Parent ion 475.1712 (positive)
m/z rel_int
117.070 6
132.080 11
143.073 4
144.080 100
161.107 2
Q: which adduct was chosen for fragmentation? [M+H]+. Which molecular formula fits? C24H30N2O4S2. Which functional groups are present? sulfone; secondary amine; benzene ring; indole. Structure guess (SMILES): CC(C)(C)c1ccc(S(=O)(=O)C2CS(=O)(=O)CC2NCCc2c[nH]c3ccccc23)cc1. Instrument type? Orbitrap ID-X. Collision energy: 60% (normalized).
